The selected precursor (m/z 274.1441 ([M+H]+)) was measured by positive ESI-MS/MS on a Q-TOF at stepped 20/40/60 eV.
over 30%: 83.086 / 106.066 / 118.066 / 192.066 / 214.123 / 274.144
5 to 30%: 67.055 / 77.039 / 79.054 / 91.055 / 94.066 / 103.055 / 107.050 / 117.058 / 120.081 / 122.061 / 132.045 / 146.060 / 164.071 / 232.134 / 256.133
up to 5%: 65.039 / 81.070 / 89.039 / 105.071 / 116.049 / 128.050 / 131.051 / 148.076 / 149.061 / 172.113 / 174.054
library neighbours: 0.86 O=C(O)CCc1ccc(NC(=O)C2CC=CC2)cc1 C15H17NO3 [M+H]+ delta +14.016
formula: C16H19NO3
precursor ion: C16H20NO3+
fragments: 214.123 C14H16NO+; 192.066 C10H10NO3+; 118.066 C8H8N+; 106.066 C7H8N+; 83.086 C6H11+
smiles: O=C(O)CCc1ccc(NC(=O)CC2C=CCC2)cc1
